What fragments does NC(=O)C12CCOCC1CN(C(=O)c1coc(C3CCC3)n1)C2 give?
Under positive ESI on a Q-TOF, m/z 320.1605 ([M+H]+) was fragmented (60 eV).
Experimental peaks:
65.0389 32
67.0550 231
77.0395 42
79.0549 27
93.0570 50
94.0300 24
94.0656 193
122.0242 269
122.0605 371
150.0554 999
168.0659 24
Collision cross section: 176.0
